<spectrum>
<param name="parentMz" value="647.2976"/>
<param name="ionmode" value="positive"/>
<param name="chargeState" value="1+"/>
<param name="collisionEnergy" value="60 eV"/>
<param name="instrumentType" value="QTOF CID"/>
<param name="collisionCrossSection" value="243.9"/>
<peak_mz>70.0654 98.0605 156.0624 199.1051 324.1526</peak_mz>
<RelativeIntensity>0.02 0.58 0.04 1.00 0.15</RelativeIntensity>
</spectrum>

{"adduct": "[2M+H]+", "formula": "C16H19F2N3O2", "smiles": "c1(F)cccc(F)c1N1CCN(C(=O)C2CCCC(=O)N2)CC1"}
